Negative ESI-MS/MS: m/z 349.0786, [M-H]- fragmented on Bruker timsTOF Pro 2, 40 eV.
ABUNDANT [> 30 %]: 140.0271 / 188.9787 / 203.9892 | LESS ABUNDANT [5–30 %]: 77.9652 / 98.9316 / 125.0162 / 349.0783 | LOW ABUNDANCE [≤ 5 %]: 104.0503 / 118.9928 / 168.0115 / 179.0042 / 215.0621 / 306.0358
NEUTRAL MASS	350.0856
FORMULA	C17H19ClN2O2S
RDBE	9
SMILES	Cc1ccc(Cl)c(S(=O)(=O)NC2CNCC2c2ccccc2)c1
